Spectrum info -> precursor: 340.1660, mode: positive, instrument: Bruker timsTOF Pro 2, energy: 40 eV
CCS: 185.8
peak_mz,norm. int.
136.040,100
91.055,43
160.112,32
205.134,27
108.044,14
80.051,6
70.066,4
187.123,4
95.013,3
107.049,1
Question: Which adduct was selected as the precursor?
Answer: [M+H]+
Question: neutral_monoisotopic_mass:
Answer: 339.1583
Question: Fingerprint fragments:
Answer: 91.055 = benzyl/tropylium
Question: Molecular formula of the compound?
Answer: C19H21N3O3
Question: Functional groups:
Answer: amide, lactam, benzene ring, pyridine
Question: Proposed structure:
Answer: Cc1nc(O)ccc1C(=O)NC1CCCN(Cc2ccccc2)C1=O
Question: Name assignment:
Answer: N-(1-benzyl-2-oxopiperidin-3-yl)-6-hydroxy-2-methylpyridine-3-carboxamide
